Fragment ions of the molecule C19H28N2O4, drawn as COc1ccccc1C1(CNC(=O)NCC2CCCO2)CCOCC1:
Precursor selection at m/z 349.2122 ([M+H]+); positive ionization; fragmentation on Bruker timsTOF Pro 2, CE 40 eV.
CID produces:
67.055 Th / 12
84.081 Th / 12
85.065 Th / 73
102.092 Th / 100
109.065 Th / 10
121.065 Th / 19
135.045 Th / 38
159.081 Th / 22
161.097 Th / 12
172.089 Th / 14
175.112 Th / 10
187.112 Th / 25
